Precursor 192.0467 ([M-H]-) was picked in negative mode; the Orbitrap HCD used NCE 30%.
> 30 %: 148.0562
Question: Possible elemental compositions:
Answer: C10H8FNO2 (+0.4 ppm), C5H9ClFN5 (+4.8 ppm)
Question: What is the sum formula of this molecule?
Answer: C10H8FNO2
Question: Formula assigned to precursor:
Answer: C10H7FNO2-
Question: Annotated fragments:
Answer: 148.0562 C9H7FN-
Question: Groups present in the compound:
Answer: carboxylic acid, benzene ring, indole, aryl fluoride
Question: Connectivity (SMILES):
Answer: Cc1cc(F)cc2[nH]c(C(=O)O)cc12
